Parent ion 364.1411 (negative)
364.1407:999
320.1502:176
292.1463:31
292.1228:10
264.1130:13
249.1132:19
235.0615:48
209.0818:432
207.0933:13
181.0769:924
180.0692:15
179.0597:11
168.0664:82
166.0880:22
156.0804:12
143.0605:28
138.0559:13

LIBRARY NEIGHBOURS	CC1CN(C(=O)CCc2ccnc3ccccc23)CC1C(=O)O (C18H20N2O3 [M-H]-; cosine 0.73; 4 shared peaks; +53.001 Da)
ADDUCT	[M-H]-
CANDIDATE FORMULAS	C19H19N5O3 (-1.1 ppm), C13H20N9O2P (+1.7 ppm), C10H26Cl2FN7O2 (-6.9 ppm); 72 CHNOPSFCl formulas within 10 ppm
FORMULA	C19H19N5O3
FRAGMENTS	320.1502 C18H18N5O-; 235.0615 C13H7N4O-; 209.0818 C12H9N4-
NEUTRAL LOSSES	CO2 (carbon dioxide) to 320.1502
SMILES	CC(C(=O)O)N(C(=O)c1nnn(-c2cccc3ncccc23)c1C)C1CC1
INSTRUMENT	Bruker timsTOF Pro 2
COLLISION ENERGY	20 eV
CCS	183.9
